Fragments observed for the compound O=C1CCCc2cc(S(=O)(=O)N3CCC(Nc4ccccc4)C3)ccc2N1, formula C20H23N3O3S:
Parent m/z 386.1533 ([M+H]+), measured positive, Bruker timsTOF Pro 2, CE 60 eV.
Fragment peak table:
118.066 : 100; 132.082 : 51; 120.081 : 39; 117.058 : 37; 130.066 : 33; 133.066 : 27; 115.055 : 25; 105.071 : 23; 148.076 : 17; 104.051 : 15; 160.077 : 15; 91.056 : 15; 132.045 : 14; 94.066 : 13; 161.108 : 11; 106.066 : 11; 77.040 : 9; 93.058 : 8
CCS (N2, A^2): 197.2
